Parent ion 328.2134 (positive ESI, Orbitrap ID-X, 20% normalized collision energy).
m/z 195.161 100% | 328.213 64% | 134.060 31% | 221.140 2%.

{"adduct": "[M+H]+", "formula": "C18H25N5O", "groups": "amide, aniline nitrogen, benzene ring, piperidine", "smiles": "CNc1ccccc1C(=O)N1CCCC(c2nncn2C(C)C)C1"}
